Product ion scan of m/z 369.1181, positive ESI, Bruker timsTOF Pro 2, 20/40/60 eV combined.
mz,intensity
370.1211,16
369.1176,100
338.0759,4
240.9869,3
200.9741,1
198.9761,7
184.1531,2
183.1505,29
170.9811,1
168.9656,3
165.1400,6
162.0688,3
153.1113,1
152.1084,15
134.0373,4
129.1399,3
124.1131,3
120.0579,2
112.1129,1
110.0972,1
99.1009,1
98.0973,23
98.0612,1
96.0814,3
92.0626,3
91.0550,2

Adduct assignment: [M+H]+. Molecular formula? C17H25BrN2O2. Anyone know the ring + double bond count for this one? 6. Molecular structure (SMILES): c1cc(OCCC(=O)N2CCCC(CNC)C2)c(Br)cc1C. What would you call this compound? 3-(2-bromo-4-methylphenoxy)-1-{3-[(methylamino)methyl]piperidin-1-yl}propan-1-one.
